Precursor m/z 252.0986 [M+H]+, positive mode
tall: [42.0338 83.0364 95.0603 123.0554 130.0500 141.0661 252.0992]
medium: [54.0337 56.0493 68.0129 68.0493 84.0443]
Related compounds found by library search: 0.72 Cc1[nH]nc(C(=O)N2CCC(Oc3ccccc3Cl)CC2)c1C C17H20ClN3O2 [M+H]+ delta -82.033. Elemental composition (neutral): C11H13N3O4. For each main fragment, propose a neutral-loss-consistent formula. 141.0661 C6H9N2O2+, 123.0554 C6H7N2O+, 42.0338 C2H4N+. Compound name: (6-methyl-4-oxo-1,4-dihydropyridazin-3-yl)methyl 5-oxopyrrolidine-3-carboxylate. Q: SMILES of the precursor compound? Cc1cc(=O)c(COC(=O)C2CNC(=O)C2)n[nH]1. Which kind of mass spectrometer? Orbitrap ID-X, MSn scans merged into one pseudo-MS2. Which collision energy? NCE 20/30/40/60 merged.
